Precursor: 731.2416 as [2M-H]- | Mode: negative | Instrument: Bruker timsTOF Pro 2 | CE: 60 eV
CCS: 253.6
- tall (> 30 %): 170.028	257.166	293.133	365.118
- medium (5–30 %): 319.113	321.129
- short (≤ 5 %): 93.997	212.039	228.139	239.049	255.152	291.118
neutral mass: 366.1249
formula: C17H22N2O5S
name: 1-[4-(methylsulfamoyl)benzoyl]-octahydro-1H-indole-2-carboxylic acid
smiles: CNS(=O)(=O)c1ccc(C(=O)N2C(C(=O)O)CC3CCCCC32)cc1
